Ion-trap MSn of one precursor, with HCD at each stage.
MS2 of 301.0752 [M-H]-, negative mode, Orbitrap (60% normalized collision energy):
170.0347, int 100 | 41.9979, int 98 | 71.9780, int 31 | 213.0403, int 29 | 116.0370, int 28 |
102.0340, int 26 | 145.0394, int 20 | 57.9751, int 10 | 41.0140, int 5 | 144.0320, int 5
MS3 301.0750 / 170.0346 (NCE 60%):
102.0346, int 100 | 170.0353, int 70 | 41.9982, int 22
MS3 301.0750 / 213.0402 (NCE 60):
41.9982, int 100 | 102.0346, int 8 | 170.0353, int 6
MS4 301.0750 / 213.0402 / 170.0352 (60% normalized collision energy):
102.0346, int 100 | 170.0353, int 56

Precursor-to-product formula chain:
C14H13N4O2S-, minus C4H8S gives C10H5N4O2-, minus CHNO gives C9H4N3O-
1. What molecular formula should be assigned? C14H14N4O2S
2. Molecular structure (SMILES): c1cccc2nc3c(=O)nc(SCCCC)[nH]n3c(=O)c12
